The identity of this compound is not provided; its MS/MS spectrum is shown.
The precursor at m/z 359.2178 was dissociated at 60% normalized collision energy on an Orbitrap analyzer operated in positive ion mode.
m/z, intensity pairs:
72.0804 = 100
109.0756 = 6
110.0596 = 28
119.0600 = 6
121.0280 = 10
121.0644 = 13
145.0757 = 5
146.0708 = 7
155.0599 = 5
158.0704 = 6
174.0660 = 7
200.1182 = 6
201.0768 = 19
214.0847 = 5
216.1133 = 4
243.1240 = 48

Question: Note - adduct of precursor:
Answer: [M+H]+
Question: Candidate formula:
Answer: C18H26N6O2
Question: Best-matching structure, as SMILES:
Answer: c1nn(-c2cc(C)ccn2)c(CCC)c1NC(=O)NC(CCC)C(N)=O
